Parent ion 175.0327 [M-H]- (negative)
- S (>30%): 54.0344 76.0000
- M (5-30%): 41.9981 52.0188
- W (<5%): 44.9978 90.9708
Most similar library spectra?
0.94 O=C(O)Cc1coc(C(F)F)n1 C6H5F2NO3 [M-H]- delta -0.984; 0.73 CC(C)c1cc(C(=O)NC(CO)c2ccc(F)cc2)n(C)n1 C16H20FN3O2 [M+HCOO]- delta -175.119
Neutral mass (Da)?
176.0397
Neutral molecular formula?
C6H6F2N2O2
Best-matching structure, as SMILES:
C(=O)(O)c1cc(C(F)F)nn1C
Identify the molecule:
3-(DIFLUOROMETHYL)-1-METHYL-1H-PYRAZOLE-5-CARBOXYLIC ACID
MS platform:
Orbitrap ID-X
Energy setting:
NCE 60%
